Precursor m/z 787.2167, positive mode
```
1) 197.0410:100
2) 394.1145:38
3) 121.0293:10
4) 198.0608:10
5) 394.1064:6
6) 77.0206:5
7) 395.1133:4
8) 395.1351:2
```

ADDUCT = [2M+H]+
FORMULA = C19H18ClF2N3O2
FRAGMENTS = 197.0410 C10H7F2O2+, 77.0206 C3H3F2+
SMILES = c1cc(OC2CC2(F)F)ccc1C(=O)N1CCC(c2ncc(Cl)cn2)CC1
INSTRUMENT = Bruker timsTOF Pro 2
COLLISION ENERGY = 60 eV
CCS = 271.9
